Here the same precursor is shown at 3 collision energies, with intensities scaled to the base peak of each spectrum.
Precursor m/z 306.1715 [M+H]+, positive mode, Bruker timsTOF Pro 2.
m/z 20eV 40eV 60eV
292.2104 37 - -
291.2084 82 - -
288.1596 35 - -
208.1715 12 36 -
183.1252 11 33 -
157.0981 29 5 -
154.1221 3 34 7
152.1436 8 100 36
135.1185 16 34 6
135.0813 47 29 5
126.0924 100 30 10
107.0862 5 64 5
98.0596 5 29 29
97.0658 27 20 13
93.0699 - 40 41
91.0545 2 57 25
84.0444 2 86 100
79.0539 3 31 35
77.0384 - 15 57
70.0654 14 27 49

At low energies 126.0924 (C7H12NO+) dominates the spectrum; 84.0444 (C4H6NO+) does so at high energies.
Q: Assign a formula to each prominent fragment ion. 288.1596 C17H22NO3+, 183.1252 C10H17NO2+, 154.1221 C9H16NO+, 135.0813 C9H11O+, 126.0924 C7H12NO+, 107.0862 C8H11+, 98.0596 C5H8NO+, 97.0658 C6H9O+
Molecular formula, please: C17H23NO4
What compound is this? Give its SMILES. CC(Oc1cccc(CO)c1)C(=O)N1CC2(CCCOC2)C1
What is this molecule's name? 2-[3-(hydroxymethyl)phenoxy]-1-{6-oxa-2-azaspiro[3.5]nonan-2-yl}propan-1-one
